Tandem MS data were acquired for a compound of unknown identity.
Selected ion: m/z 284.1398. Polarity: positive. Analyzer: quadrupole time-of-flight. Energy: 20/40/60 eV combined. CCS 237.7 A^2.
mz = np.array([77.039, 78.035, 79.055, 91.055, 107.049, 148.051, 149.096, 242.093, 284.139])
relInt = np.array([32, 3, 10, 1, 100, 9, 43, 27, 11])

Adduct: [M+H]+
Formula: C16H17N3O2
Smiles: CC(C)Oc1cccc(Cn2nc3ccccn3c2=O)c1
Name: 2-{[3-(propan-2-yloxy)phenyl]methyl}-2H,3H-[1,2,4]triazolo[4,3-a]pyridin-3-one
